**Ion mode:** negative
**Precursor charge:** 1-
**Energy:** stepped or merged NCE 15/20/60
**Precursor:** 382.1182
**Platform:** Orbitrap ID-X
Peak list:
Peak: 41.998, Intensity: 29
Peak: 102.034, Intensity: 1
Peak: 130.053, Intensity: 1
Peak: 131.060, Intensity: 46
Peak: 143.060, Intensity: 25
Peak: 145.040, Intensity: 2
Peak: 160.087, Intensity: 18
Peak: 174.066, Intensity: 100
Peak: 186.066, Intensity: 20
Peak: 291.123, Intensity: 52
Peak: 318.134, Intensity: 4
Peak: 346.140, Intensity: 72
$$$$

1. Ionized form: [M+Cl]-
2. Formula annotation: C18H17N7O
3. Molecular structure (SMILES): O=C(NCCc1nc2ccccc2[nH]1)C(c1ccccc1)n1cnnn1
